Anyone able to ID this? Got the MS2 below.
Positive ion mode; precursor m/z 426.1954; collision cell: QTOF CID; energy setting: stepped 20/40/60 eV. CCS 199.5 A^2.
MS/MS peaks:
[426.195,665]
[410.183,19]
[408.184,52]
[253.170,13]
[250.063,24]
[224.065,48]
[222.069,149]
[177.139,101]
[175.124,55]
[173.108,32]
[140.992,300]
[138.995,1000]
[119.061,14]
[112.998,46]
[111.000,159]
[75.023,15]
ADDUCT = [M+H]+
FORMULA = C24H28ClN3O2
SMILES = O=C(Nc1ccccc1N1CCCCC1)C1CCN(C(=O)c2ccc(Cl)cc2)CC1
NAME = 1-(4-chlorobenzoyl)-N-[2-(piperidin-1-yl)phenyl]piperidine-4-carboxamide
